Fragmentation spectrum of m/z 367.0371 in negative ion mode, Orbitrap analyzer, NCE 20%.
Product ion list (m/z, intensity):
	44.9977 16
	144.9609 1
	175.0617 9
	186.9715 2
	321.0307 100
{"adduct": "[M+HCOO]-", "formula": "C14H12Cl2N4O", "groups": "benzene ring; furan; aryl chloride", "smiles": "Cc1nc(NCc2ccc(-c3cc(Cl)cc(Cl)c3)o2)n[nH]1"}
